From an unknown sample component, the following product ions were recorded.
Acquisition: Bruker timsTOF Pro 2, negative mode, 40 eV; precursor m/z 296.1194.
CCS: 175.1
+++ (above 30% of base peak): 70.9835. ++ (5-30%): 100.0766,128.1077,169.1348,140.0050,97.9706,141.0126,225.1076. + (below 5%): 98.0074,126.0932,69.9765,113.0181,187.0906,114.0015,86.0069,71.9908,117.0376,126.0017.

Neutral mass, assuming [M-H]-: 296.1194 + 1.0073 = 297.1267 Da.
At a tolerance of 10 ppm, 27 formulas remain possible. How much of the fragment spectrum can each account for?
C9H20FN5O3S -1.4 ppm, 100%
C12H19N5O2S +2.5 ppm, 100%
C10H24N3O3PS -3.1 ppm, 100%
C7H20ClN9S +5.3 ppm, 97%
Parsimony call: C12H19N5O2S (+2.5 ppm, RDBE 6) beats C9H20FN5O3S, which covers the fragments equally but needs more heteroatom kinds.
Fragment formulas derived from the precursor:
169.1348 C9H17N2O-, loss of C3HN3OS
128.1077 C7H14NO-, loss of C5H4N4OS
100.0766 C5H10NO-, loss of C7H8N4OS
Proposed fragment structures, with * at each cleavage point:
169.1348 *N1CCN(C(=O)C(C)(C)C)CC1
100.0766 *N(*)C(=O)C(C)(C)C
Answer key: 4-(2,2-dimethylpropanoyl)-N-(1,2,3-thiadiazol-5-yl)piperazine-1-carboxamide (C12H19N5O2S); SMILES CC(C)(C)C(=O)N1CCN(C(=O)Nc2cnns2)CC1
